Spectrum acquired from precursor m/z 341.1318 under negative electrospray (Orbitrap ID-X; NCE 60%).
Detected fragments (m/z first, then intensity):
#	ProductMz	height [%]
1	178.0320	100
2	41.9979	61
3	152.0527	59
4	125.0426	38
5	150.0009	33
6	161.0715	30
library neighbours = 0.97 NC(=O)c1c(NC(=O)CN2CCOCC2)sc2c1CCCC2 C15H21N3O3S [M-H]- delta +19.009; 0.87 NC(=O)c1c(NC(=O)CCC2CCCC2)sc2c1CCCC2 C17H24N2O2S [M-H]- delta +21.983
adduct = [M-H]-
candidate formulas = C12H25ClFN4O2P (+0.9 ppm), C11H26N4O4S2 (-1.4 ppm), C19H22N2O2S (-3.3 ppm), C12H27N2O5PS (+3.6 ppm); 32 CHNOPSFCl formulas within 5 ppm
formula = C19H22N2O2S
fragments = 178.0320 C9H8NOS-, 152.0527 C8H10NS-, 150.0009 C7H4NOS-, 41.9979 CNO-
diagnostic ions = 41.9979 = cyanate
groups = amide, benzene ring, thiophene
smiles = CCC(C(=O)Nc1sc2c(c1C(N)=O)CCCC2)c1ccccc1
